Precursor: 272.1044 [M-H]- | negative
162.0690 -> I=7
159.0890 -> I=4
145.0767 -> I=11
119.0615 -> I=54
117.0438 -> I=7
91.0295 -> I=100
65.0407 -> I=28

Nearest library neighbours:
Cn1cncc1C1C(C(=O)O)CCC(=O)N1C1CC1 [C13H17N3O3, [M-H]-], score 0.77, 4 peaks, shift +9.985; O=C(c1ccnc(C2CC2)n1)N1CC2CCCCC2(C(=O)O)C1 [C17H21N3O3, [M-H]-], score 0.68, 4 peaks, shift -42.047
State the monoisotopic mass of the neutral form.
273.1113
Elemental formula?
C14H15N3O3
Label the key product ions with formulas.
162.0690 C8H8N3O-, 119.0615 C7H7N2-, 117.0438 C7H5N2-, 91.0295 C5H3N2-, 65.0407 C5H5-
RDBE:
9
Key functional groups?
carboxylic acid, amide, pyrimidine
Write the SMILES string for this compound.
O=C(NC1CC2(C(=O)O)CC12)c1ccnc(C2CC2)n1
Which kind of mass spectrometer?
Bruker timsTOF Pro 2
CE:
40 eV
Collision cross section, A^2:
172.8
